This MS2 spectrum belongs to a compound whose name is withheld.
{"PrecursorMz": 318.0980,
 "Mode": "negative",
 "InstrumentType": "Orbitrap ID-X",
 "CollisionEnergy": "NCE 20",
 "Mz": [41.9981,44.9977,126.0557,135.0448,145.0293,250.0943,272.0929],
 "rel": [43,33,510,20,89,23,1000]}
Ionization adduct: [M+HCOO]-. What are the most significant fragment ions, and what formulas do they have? 272.0929 C15H14NO4-; 145.0293 C9H5O2-; 126.0557 C6H8NO2-. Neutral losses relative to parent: CH2O2 (formic acid from the adduct) to 272.0929. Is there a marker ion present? 41.9981 = cyanate. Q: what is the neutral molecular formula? C15H15NO4. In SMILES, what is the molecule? OC1(CNC(=O)c2cc(=O)c3ccccc3o2)CCC1.
